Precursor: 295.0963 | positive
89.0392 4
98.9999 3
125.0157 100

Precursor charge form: [M+H]+. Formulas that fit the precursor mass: C13H15ClN4O2 (+2.3 ppm), C11H11FN6O3 (+4.6 ppm), C16H19FS2 (-7.5 ppm), C12H16F2O6 (-8.4 ppm), C14H10N6O2 (+8.5 ppm); 47 CHNOPSFCl formulas within 10 ppm. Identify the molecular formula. C13H15ClN4O2. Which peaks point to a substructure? 125.0157 = chlorobenzyl. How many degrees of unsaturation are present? 8. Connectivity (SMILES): Cn1cc(CN(CC(=O)O)Cc2ccc(Cl)cc2)nn1. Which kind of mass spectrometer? Bruker timsTOF Pro 2. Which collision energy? 40 eV. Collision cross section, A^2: 158.3.
